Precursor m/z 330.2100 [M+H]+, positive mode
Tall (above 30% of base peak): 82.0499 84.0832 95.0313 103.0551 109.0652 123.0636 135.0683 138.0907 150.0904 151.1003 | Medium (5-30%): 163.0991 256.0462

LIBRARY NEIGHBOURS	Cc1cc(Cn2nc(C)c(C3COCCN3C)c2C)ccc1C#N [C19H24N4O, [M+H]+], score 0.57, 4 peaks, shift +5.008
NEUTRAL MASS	329.2016
FORMULA	C18H24FN5
SMILES	CNc1cc(N2CCCC2CNCc2ccc(F)cc2C)ncn1
INSTRUMENT	Bruker timsTOF Pro 2
COLLISION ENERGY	60 eV
CCS	257.1
